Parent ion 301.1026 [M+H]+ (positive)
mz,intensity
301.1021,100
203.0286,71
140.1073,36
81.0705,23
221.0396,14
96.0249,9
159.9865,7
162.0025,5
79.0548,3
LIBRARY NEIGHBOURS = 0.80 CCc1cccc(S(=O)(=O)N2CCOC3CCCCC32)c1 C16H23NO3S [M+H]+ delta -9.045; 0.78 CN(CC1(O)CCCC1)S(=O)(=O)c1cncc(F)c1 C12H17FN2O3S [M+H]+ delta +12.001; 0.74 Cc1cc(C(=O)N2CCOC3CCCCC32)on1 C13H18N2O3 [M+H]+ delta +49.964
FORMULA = C13H17FN2O3S
GROUPS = sulfonamide, pyridine, morpholine, aryl fluoride
SMILES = O=S(=O)(c1cncc(F)c1)N1CCOCC12CCCC2
INSTRUMENT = Bruker timsTOF Pro 2
COLLISION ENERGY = 20 eV
